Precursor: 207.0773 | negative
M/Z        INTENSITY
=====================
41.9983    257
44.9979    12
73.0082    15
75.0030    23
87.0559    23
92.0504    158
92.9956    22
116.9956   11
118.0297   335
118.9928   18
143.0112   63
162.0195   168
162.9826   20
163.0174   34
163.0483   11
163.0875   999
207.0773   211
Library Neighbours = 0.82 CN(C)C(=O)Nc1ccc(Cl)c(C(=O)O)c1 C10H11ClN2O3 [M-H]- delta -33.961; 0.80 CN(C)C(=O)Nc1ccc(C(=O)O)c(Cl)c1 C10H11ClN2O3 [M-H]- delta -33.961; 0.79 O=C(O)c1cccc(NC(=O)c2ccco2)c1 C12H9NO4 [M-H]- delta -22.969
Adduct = [M-H]-
Candidate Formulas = C8H14F2N2S (0.0 ppm), C10H12N2O3 (-1.0 ppm), C5H13ClN6O (+3.1 ppm)
Formula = C10H12N2O3
Fragments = 163.0875 C9H11N2O-, 162.0195 C8H4NO3-, 118.0297 C7H4NO-, 92.0504 C6H6N-, 41.9983 CNO-
Smiles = CN(C)C(=O)Nc1cccc(C(=O)O)c1
Instrument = Orbitrap ID-X, MSn scans merged into one pseudo-MS2
Collision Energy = stepped or merged NCE 20/30/40/60
